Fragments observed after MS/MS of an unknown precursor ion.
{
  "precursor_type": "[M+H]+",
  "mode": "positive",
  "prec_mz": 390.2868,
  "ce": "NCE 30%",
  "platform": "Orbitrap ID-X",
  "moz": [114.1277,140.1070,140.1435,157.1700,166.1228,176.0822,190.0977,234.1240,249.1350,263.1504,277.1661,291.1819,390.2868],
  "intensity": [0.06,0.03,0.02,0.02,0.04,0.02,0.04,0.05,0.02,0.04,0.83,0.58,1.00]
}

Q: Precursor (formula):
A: C21H36N5O2+
Q: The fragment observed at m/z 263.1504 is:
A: C13H19N4O2+
Q: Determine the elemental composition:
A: C21H35N5O2
Q: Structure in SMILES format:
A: COc1nccc(N2CCC(CC(=O)NCCCN3CCC(C)CC3)CC2)n1
Q: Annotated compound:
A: 2-[1-(2-METHOXYPYRIMIDIN-4-YL)PIPERIDIN-4-YL]-N-[3-(4-METHYLPIPERIDIN-1-YL)PROPYL]ACETAMIDE
